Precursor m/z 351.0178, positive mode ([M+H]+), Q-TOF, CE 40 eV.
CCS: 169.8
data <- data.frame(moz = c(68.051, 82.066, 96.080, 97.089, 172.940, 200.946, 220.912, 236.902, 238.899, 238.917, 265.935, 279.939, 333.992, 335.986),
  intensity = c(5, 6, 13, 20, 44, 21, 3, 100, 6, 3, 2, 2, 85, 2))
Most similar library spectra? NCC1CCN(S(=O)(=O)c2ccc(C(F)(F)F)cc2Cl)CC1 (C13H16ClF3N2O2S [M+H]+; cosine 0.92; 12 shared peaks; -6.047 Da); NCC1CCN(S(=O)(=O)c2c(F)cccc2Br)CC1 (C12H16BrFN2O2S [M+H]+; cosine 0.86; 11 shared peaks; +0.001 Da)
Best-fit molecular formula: C12H16BrFN2O2S
Fragmentation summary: 333.992 C12H14BrFNO2S+; 236.902 C6H3BrFO2S+; 172.940 C6H3BrF+; 97.089 C6H11N+; 96.080 C6H10N+; 82.066 C5H8N+; 68.051 C4H6N+
Inferred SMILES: O=S(=O)(c1cc(Br)ccc1F)N1CCC(CN)CC1
